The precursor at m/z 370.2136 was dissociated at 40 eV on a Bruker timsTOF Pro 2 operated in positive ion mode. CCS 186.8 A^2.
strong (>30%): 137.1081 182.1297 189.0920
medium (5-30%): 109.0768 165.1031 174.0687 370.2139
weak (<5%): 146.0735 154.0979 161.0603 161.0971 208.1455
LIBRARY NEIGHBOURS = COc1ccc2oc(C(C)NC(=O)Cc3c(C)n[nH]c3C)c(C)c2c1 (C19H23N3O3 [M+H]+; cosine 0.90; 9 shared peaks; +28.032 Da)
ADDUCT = [M+H]+
FORMULA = C21H27N3O3
SMILES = CCn1nc(C)c(CC(=O)NC(C)c2oc3ccc(OC)cc3c2C)c1C
